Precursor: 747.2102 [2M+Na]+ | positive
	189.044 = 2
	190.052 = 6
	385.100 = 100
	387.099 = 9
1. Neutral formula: C18H19FN2O3S
2. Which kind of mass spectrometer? Bruker timsTOF Pro 2
3. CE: 20/40/60 eV combined
4. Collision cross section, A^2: 264.1
